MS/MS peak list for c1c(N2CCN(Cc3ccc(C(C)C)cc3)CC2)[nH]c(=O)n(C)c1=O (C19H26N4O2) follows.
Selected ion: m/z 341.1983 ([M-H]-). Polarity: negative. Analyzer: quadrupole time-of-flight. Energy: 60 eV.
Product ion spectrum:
strong (>30%): 152.047 166.062
medium (5-30%): 125.035 107.025 164.046 150.031 207.088 180.078
CCS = 201.7
